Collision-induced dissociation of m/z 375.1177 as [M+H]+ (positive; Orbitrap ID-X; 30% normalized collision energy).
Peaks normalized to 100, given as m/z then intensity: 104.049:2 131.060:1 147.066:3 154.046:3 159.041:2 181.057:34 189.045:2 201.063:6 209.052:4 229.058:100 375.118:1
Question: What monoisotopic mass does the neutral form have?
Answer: 374.1103
Question: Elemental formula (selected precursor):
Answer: C17H14F3N6O+
Question: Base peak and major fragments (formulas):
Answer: 229.058 C10H8F3N2O+; 209.052 C10H7F2N2O+; 201.063 C9H8F3N2+; 181.057 C9H7F2N2+; 154.046 C8H6F2N+
Question: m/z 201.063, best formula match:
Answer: C9H8F3N2+
Question: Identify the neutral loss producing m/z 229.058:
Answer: C7H6N4
Question: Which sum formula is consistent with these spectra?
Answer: C17H13F3N6O
Question: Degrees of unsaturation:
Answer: 13
Question: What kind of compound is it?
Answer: Organoheterocyclic compounds > Azoles > Tetrazoles
Question: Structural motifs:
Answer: amide, benzene ring, trifluoromethyl
Question: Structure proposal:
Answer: O=C(Cn1nnc(-c2ccccc2)n1)NN=Cc1ccccc1C(F)(F)F
